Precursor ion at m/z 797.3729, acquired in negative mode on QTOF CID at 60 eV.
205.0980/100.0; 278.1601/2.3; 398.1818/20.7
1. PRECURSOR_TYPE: [2M-H]-
2. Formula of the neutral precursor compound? C20H25N5O4
3. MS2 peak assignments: 205.0980 C11H13N2O2-
4. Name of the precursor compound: 4-(4-hydroxybenzoyl)-N-{1-[(oxolan-2-yl)methyl]-1H-pyrazol-4-yl}piperazine-1-carboxamide
5. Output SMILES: O=C(Nc1cnn(CC2CCCO2)c1)N1CCN(C(=O)c2ccc(O)cc2)CC1
